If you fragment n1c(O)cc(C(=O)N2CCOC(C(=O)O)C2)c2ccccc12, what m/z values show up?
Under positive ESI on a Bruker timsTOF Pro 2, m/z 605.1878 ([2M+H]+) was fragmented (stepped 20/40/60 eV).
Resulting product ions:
144.0452 37 C9H6NO+
172.0401 140 C10H6NO2+
257.0928 74 C14H13N2O3+
303.0988 999 C15H15N2O5+
CCS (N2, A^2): 228.2
